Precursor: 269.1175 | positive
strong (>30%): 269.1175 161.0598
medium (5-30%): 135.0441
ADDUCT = [M+H]+
FORMULA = C17H16O3
FRAGMENTS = 161.0598 C10H9O2+; 135.0441 C8H7O2+
DIAGNOSTIC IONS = 135.0441 = methylenedioxybenzyl or methoxybenzoyl
GROUPS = ketone; methoxy; benzene ring
SMILES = COc1ccc(C=CC(=O)c2ccc(OC)cc2)cc1
NAME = 4,4'-Dimethoxychalcone
INSTRUMENT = Orbitrap ID-X
COLLISION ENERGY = NCE 20%
